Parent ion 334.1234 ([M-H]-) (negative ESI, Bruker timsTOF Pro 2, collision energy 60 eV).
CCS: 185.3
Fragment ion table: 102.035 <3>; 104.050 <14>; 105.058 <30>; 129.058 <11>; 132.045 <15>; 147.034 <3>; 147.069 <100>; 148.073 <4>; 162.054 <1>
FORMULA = C16H21N3O3S
SMILES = CC(=O)Nc1cc(S(=O)(=O)N(C)C(C)(C#N)C2CC2)ccc1C
